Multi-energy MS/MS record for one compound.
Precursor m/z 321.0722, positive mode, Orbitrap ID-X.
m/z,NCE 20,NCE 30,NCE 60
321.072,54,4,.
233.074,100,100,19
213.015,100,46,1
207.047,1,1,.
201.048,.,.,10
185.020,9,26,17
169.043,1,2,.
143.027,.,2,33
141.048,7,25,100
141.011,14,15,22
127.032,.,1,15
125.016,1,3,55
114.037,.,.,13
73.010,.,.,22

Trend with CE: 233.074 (C12H13N2OS+) dominant early, 141.048 (C6H9N2S+) dominant late.
ADDUCT	[M+H]+
FRAGMENTS	233.074 C12H13N2OS+, 213.015 C8H9N2OS2+, 185.020 C7H9N2S2+, 143.027 C5H7N2OS+, 141.048 C6H9N2S+, 141.011 C5H5N2OS+, 127.032 C5H7N2S+, 125.016 C5H5N2S+
FORMULA	C15H16N2O2S2
SMILES	COc1ccccc1C1SC(C)C(=O)N1c1ncc(C)s1
